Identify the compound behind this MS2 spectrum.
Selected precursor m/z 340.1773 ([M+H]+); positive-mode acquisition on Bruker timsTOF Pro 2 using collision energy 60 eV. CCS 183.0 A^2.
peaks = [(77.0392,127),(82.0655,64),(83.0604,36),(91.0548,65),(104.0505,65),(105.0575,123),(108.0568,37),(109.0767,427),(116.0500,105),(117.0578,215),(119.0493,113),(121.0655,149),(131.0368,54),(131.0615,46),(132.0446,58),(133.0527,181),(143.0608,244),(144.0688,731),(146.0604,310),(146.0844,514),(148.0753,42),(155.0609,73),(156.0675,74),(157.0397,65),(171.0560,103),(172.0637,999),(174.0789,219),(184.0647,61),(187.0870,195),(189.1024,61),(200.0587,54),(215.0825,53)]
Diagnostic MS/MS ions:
77.0392 = phenyl
Molecular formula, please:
C18H21N5O2
Functional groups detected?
amide, methoxy, benzene ring, pyrazole
Predicted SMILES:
COc1ccc(-n2nc(C(=O)NC(C)c3cnn(C)c3)cc2C)cc1
